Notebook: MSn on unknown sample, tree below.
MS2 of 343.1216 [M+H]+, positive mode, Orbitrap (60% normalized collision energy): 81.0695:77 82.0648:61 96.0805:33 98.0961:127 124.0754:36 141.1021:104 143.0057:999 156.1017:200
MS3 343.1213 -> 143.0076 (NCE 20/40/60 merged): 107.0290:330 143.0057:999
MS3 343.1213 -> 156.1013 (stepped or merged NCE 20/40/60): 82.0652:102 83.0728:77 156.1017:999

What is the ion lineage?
C16H21ClFN2O3+ -(C8H7ClFNO)-> C8H14NO2+
formula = C16H20ClFN2O3
smiles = COC(=O)N1CCC(CNC(=O)Cc2c(F)cccc2Cl)CC1
